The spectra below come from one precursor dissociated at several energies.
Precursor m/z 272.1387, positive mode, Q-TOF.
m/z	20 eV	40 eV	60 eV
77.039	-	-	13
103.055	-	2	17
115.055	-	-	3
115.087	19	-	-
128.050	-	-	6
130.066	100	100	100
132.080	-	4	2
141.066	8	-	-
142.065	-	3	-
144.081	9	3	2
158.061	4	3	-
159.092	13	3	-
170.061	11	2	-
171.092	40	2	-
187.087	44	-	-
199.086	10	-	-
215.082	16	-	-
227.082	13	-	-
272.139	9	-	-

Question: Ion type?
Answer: [M+H]+
Question: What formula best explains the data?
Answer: C15H17N3O2
Question: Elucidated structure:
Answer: CCN1CN(C(=O)Cc2c[nH]c3ccccc23)CC1=O
Question: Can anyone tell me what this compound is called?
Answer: 3-ethyl-1-[2-(1H-indol-3-yl)acetyl]imidazolidin-4-one
